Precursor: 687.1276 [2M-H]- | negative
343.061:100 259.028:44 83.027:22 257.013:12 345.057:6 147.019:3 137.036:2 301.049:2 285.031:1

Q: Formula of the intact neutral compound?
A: C16H13ClN4O3
Q: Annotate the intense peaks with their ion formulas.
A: 343.061 C16H12ClN4O3-, 259.028 C13H8ClN2O2-, 83.027 C3H3N2O-
Q: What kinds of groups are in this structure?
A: amide, benzene ring, pyridine, aryl chloride
Q: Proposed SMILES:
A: Cc1nc(C(NC(=O)c2cncc(O)c2)c2ccc(Cl)cc2)no1
Q: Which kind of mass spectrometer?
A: Bruker timsTOF Pro 2
Q: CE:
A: 40 eV
Q: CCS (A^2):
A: 241.8
